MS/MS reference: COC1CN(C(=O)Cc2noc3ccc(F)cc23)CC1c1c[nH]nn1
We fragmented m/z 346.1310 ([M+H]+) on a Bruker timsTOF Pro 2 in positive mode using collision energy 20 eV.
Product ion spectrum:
80.050 (7),
83.061 (3),
92.050 (9),
108.069 (29),
109.076 (24),
112.076 (13) C6H10NO+,
124.076 (19) C7H10NO+,
135.056 (7),
137.083 (9) C6H9N4+,
141.103 (15),
150.036 (9) C8H5FNO+,
169.109 (62) C7H13N4O+,
178.030 (13) C9H5FNO2+,
260.084 (5),
268.089 (9),
269.078 (4),
286.099 (8),
346.132 (100) C16H17FN5O3+
